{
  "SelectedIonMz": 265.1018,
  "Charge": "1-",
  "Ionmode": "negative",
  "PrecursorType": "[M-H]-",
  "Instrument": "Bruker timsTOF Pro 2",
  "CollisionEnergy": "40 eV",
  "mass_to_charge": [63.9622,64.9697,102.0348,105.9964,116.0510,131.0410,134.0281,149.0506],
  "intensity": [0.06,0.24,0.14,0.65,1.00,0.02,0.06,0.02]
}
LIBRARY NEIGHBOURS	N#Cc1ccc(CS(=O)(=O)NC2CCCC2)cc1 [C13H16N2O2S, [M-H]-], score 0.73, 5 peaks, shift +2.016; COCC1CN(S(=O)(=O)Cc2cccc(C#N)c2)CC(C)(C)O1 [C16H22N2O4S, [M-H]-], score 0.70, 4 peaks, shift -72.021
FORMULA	C13H18N2O2S
GROUPS	nitrile, sulfonamide, benzene ring
SMILES	CC(C)C(C)NS(=O)(=O)Cc1ccc(C#N)cc1
